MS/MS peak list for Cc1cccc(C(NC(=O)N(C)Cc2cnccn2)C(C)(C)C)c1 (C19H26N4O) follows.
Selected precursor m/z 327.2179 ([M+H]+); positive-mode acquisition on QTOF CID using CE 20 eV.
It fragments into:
BEGIN PEAKS
* 105.071 : 6.2 [C8H9+]
* 119.086 : 5.3
* 124.088 : 100.0 [C6H10N3+]
* 161.133 : 12.1 [C12H17+]
* 167.093 : 4.1 [C7H11N4O+]
END PEAKS
